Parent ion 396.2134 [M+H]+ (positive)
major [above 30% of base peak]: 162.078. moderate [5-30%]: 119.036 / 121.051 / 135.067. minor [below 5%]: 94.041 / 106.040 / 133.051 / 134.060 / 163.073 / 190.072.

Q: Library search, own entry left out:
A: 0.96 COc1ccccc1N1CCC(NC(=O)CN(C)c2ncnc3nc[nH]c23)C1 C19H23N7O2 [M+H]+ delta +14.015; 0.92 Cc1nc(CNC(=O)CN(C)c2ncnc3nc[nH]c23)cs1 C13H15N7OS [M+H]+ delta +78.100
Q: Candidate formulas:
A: C20H25N7O2 (-2.1 ppm), C13H30F4N5O2P (-3.0 ppm), C17H26FN7O3 (-5.0 ppm); 60 CHNOPSFCl formulas within 10 ppm
Q: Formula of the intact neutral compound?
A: C20H25N7O2
Q: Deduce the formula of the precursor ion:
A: C20H26N7O2+
Q: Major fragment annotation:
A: 162.078 C7H8N5+, 121.051 C5H5N4+, 119.036 C5H3N4+
Q: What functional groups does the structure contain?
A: amide; methoxy; aniline nitrogen; benzene ring; pyrrolidine; imidazole; pyrimidine
Q: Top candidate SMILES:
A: COc1cccc(N2CCC(CNC(=O)CN(C)c3ncnc4nc[nH]c34)C2)c1
Q: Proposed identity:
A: N-{[1-(3-methoxyphenyl)pyrrolidin-3-yl]methyl}-2-[methyl(7H-purin-6-yl)amino]acetamide
Q: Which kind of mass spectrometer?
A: Bruker timsTOF Pro 2
Q: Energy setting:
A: 60 eV
Q: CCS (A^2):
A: 191.2
